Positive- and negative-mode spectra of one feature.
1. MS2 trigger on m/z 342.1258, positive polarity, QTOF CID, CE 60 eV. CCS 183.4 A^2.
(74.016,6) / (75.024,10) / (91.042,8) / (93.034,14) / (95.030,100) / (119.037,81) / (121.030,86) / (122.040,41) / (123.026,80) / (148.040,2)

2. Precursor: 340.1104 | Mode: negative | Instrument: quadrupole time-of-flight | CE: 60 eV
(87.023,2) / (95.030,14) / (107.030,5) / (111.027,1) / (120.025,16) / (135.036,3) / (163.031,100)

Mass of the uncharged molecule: 341.1185 from 342.1258 as [M+H]+; 341.1177 from 340.1104 as [M-H]-.
- Give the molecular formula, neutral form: C18H16FN3O3
- Which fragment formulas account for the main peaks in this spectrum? from the [M+H]+ precursor, 122.040 C7H5FN+, 95.030 C6H4F+
- Proposed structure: CC(C)Oc1ccc(-c2nonc2NC(=O)c2ccc(F)cc2)cc1
